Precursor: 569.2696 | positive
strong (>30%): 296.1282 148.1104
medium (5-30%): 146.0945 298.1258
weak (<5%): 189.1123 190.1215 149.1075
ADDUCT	[2M+Na]+
FORMULA	C13H23NO3S
SMILES	O=S(=O)(CC(=O)N1CCCC2CCCC21)C(C)C
INSTRUMENT	Bruker timsTOF Pro 2
COLLISION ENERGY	60 eV
CCS	237.7
